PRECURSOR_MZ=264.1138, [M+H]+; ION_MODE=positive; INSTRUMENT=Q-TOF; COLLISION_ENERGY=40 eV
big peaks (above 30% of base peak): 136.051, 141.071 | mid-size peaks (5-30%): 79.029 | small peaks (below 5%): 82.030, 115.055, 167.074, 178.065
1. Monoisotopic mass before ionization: 263.1059
2. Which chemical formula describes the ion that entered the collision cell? C16H14N3O+
3. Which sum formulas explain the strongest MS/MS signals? 141.071 C11H9+, 136.051 C6H6N3O+, 79.029 C4H3N2+
4. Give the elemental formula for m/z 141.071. C11H9+
5. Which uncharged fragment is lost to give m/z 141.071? C5H5N3O
6. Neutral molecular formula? C16H13N3O
7. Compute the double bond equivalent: 12
8. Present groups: aniline nitrogen; nitrile; benzene ring
9. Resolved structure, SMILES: o1c(Cc2cccc3ccccc23)nc(C#N)c1NC
